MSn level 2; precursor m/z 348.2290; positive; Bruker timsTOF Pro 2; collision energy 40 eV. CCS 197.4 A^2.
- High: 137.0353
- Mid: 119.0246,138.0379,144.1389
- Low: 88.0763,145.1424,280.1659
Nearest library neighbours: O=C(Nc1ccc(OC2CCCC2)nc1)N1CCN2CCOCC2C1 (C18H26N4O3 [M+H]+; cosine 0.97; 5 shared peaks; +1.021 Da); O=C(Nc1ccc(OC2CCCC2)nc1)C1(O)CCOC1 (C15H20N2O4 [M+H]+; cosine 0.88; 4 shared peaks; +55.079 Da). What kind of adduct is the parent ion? [M+H]+. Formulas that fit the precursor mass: C19H29N3O3 (+2.4 ppm), C14H29F4N3O2 (+6.1 ppm), C16H33N3O3S (-7.3 ppm), C14H27F2N7O (-8.0 ppm); 19 CHNOPSFCl formulas within 10 ppm. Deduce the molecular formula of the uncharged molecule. C19H29N3O3. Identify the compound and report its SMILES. CC(C)C1CN(C(=O)Nc2ccc(OC3CCCC3)nc2)CCCO1. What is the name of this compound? N-[6-(cyclopentyloxy)pyridin-3-yl]-2-(propan-2-yl)-1,4-oxazepane-4-carboxamide.
